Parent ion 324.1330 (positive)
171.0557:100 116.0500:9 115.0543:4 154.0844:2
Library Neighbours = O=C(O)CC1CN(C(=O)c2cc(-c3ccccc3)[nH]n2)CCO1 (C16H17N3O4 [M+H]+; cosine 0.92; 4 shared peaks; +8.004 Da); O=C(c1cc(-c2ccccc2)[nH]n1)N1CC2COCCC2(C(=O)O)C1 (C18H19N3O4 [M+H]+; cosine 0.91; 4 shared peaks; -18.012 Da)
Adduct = [M+H]+
Neutral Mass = 323.1245
Candidate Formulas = C13H18ClN7O (-1.3 ppm), C18H20ClF2N (+1.5 ppm), C10H21N5O5S (-1.9 ppm), C16H16F3N3O (+3.6 ppm), C11H19F2N5O2S (+9.2 ppm); 42 CHNOPSFCl formulas within 10 ppm
Formula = C16H16F3N3O
Fragments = 171.0557 C10H7N2O+
Rdbe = 9
Smiles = O=C(c1cc(-c2ccccc2)[nH]n1)N1CCCC(C(F)(F)F)C1
Name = 1-(5-phenyl-1H-pyrazole-3-carbonyl)-3-(trifluoromethyl)piperidine
Instrument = Bruker timsTOF Pro 2
Collision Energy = 40 eV
Ccs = 171.1
